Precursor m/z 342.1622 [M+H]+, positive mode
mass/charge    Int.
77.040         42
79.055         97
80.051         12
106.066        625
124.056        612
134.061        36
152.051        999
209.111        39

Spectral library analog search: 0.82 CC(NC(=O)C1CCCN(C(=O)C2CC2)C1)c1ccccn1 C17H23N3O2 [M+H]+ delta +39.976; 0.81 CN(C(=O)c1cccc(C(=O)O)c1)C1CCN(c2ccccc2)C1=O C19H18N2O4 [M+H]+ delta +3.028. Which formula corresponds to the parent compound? C19H20FN3O2. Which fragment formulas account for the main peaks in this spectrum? 209.111 C11H14FN2O+, 152.051 C8H7FNO+, 124.056 C7H7FN+. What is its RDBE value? 11. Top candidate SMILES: c1cc(CN(C(=O)c2[nH]ccc2C2CC2)C2CC2)c(F)cc1C(N)=O. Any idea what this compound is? N-[(4-carbamoyl-2-fluorophenyl)methyl]-N,3-dicyclopropyl-1H-pyrrole-2-carboxamide. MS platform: Bruker timsTOF Pro 2. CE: 40 eV. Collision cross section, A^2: 182.2.
